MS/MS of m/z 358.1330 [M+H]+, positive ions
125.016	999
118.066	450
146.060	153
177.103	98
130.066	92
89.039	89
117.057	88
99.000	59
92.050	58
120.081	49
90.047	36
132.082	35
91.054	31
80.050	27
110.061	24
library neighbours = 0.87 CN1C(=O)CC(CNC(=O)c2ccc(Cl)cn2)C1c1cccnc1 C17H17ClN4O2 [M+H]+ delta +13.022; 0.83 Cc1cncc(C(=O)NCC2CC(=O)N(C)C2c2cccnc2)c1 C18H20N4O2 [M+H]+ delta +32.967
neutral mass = 357.1244
formula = C19H20ClN3O2
diagnostic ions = 125.016 = chlorobenzyl, 91.054 = benzyl/tropylium
groups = amide; lactam; benzene ring; pyridine; aryl chloride
smiles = CN1C(=O)CC(CNC(=O)Cc2ccccc2Cl)C1c1cccnc1
instrument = Bruker timsTOF Pro 2
collision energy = 60 eV
ccs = 182.7
